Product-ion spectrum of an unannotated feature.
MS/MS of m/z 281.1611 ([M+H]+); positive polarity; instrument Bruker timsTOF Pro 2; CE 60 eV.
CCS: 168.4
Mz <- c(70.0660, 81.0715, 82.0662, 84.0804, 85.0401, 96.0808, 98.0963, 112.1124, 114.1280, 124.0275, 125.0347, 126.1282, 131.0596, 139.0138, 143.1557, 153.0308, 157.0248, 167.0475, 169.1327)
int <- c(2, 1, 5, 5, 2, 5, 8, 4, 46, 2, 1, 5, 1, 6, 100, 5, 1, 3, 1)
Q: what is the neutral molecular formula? C13H20N4O3. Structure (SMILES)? COc1ncnc(OC)c1C(=O)NCC1CCCNC1.
